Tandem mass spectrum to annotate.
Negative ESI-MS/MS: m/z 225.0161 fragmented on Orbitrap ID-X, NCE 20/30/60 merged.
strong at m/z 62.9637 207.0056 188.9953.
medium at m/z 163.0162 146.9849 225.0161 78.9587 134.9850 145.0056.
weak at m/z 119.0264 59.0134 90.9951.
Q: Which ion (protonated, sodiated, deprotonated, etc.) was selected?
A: [M-H]-
Q: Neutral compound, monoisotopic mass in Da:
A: 226.0242
Q: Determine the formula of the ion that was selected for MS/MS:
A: C6H10O7P-
Q: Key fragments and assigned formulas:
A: 207.0056 C6H8O6P-; 188.9953 C6H6O5P-; 163.0162 C5H8O4P-; 146.9849 C4H4O4P-; 145.0056 C5H6O3P-; 134.9850 C3H4O4P-; 78.9587 O3P-; 62.9637 O2P-
Q: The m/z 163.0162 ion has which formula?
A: C5H8O4P-
Q: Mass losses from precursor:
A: H2O (water) to 207.0056, H4O2 (two waters) to 188.9953
Q: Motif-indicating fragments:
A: 78.9587 = metaphosphate, 59.0134 = acetate or sugar cross-ring ion
Q: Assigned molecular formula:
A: C6H11O7P
Q: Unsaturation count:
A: 2
Q: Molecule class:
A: Organic acids and derivatives > Carboxylic acids and derivatives > Dicarboxylic acids and derivatives
Q: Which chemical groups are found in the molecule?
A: carboxylic acid
Q: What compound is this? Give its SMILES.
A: C(CCC(=O)O)(CP(=O)(O)O)C(=O)O
